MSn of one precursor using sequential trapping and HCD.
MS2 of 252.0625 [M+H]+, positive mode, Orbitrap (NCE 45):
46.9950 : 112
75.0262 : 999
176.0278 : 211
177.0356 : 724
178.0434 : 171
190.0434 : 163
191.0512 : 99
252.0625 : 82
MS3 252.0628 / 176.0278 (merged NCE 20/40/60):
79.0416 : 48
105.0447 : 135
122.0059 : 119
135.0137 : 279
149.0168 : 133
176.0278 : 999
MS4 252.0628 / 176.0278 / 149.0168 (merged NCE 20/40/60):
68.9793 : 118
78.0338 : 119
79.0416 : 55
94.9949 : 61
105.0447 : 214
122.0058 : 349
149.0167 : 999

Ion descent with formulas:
C11H14N3S2+, minus C3H8S gives C8H6N3S+, minus CHN gives C7H5N2S+
- Empirical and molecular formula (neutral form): C11H13N3S2
- Tentative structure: CSCCNc1nc(-c2cccnc2)cs1
